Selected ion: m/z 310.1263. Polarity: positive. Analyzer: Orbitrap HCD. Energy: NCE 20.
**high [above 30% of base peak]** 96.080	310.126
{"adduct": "[M+H]+", "neutral_mass": "309.1187", "candidate_formulas": "C19H19NOS (+0.9 ppm), C9H17F2N7OS (+2.2 ppm), C9H20FN7S2 (-5.0 ppm); 17 CHNOPSFCl formulas within 5 ppm", "formula": "C19H19NOS", "class": "Cycloheptathiophenes", "smiles": "CN1CCC(=C2c3ccccc3CC(=O)c3sccc32)CC1", "name": "ketotifen"}
